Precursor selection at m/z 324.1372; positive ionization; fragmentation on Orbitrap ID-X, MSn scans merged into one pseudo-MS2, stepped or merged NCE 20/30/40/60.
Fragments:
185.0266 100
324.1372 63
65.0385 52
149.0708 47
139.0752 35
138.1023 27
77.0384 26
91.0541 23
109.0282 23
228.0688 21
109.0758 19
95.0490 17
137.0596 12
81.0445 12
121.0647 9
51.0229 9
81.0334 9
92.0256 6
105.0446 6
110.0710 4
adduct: [M+H]+
precursor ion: C15H22N3O3S+
formula: C15H21N3O3S
smiles: CCOc1ccc(S(=O)(=O)N(C)Cc2cnn(CC)c2)cc1
